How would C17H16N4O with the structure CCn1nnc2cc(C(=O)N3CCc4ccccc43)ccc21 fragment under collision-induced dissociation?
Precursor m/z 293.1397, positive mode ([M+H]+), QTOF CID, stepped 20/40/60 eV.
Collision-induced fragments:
90.0352 66 C6H4N+
118.0303 162 C7H4NO+
118.0662 59 C8H8N+
119.0487 283
120.0813 25 C8H10N+
128.0506 26 C9H6N+
147.0801 42
174.0670 65 C9H8N3O+
265.1094 196 C15H13N4O+
293.1409 999 C17H17N4O+
Ion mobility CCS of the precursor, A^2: 172.9
